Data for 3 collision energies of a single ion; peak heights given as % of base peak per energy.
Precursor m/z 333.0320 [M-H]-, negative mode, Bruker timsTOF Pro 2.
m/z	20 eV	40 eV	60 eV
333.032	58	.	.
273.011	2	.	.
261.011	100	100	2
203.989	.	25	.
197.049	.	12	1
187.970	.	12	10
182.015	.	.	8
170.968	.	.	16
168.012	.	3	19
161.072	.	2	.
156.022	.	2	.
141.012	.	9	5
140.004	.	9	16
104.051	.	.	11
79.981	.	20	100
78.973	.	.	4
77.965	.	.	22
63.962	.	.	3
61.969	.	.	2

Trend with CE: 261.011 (C9H10ClN2O3S-) dominant early, 79.981 (H2NO2S-) dominant late.
1. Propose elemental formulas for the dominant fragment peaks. 261.011 C9H10ClN2O3S-; 203.989 C7H7ClNO2S-; 187.970 C7H5ClO2S-; 170.968 C7H4ClOS-; 168.012 C7H6NO2S-; 79.981 H2NO2S-; 77.965 NO2S-
2. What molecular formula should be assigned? C12H15ClN2O5S
3. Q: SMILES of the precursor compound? CNC(=O)c1cc(Cl)c(C)c(S(=O)(=O)NCCC(=O)O)c1
